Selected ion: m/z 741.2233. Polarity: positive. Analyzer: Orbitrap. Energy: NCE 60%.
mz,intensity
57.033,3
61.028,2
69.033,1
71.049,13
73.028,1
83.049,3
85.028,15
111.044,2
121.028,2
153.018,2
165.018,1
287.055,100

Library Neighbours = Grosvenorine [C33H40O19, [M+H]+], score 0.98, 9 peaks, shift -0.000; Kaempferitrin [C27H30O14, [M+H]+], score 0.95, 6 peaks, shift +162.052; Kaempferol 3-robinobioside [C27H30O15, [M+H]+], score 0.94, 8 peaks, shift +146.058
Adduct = [M+H]+
Formula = C33H40O19
Class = Flavonoids / Flavonoid glycosides
Np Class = Shikimates and Phenylpropanoids / Flavonoids
Smiles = CC1OC(OCC2OC(Oc3c(-c4ccc(O)cc4)oc4cc(O)cc(O)c4c3=O)C(OC3OC(C)C(O)C(O)C3O)C(O)C2O)C(O)C(O)C1O
Name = Clitorin
Reported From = Lysimachia nummularia, Lysimachia fortunei, among others
